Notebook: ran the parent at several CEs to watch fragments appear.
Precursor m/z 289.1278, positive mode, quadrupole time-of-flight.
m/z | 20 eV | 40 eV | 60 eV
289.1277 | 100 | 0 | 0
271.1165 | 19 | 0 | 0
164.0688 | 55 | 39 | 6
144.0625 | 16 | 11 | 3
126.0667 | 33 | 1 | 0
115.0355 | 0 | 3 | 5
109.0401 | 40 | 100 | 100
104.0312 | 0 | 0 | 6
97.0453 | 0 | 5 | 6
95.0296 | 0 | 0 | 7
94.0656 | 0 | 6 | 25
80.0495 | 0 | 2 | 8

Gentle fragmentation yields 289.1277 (C12H16F3N4O+) as the main ion, while stronger fragmentation makes 109.0401 (C5H5N2O+) the main ion.
Q: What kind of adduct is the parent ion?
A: [M+H]+
Q: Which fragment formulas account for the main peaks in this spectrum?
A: 271.1165 C12H14F3N4+, 164.0688 C7H9F3N+, 126.0667 C5H8N3O+, 109.0401 C5H5N2O+, 94.0656 C6H8N+
Q: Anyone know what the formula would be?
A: C12H15F3N4O
Q: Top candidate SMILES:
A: c1(C(=O)NCC23CNCC2(C(F)(F)F)C3)ccn(C)n1
Q: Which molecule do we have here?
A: rac-1-methyl-N-{[(1R,5S)-5-(trifluoromethyl)-3-azabicyclo[3.1.0]hexan-1-yl]methyl}-1H-pyrazole-3-carboxamide
